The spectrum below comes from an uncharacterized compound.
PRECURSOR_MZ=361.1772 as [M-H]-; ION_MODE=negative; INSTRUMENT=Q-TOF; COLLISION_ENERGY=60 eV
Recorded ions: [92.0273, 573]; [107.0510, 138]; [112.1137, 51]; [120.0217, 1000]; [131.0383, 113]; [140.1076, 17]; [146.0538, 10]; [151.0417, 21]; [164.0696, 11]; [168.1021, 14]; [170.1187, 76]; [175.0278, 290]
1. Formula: C19H26N2O5
2. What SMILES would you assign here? COc1ccc(C(=O)NCC(=O)OCC(=O)NC2CCCCC2C)cc1
